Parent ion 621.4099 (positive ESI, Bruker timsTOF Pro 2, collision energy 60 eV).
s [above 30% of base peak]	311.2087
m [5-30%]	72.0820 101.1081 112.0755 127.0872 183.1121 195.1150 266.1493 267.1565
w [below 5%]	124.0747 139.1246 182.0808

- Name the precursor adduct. [2M+H]+
- Best-fit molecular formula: C15H26N4O3
- Output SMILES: CC1C(=O)N(CCN(C)C)CN1C(=O)C1(C)CCC(=O)NC1
- Structure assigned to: 5-{3-[2-(dimethylamino)ethyl]-5-methyl-4-oxoimidazolidine-1-carbonyl}-5-methylpiperidin-2-one
